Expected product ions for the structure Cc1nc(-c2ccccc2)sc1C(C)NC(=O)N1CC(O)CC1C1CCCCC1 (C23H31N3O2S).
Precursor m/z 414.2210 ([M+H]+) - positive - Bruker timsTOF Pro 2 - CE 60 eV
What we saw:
104.0498 [9]; 175.0456 [14]; 176.0534 [32]; 201.0487 [18]; 202.0563 [18]; 202.0690 [61]; 204.0694 [9]; 245.0749 [100]
